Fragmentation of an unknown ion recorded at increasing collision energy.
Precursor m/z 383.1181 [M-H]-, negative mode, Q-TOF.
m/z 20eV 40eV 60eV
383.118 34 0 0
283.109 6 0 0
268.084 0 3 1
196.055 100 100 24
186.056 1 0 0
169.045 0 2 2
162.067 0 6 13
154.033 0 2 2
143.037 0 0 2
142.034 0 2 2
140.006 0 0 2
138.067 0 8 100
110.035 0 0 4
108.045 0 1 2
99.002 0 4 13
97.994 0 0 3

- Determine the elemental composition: C19H20N4O3S
- Deduced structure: COc1ccc2[nH]cc(CC(=O)N3CCCC3C(=O)Nc3nccs3)c2c1
- What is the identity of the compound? 1-[2-(5-methoxy-1H-indol-3-yl)acetyl]-N-(1,3-thiazol-2-yl)pyrrolidine-2-carboxamide
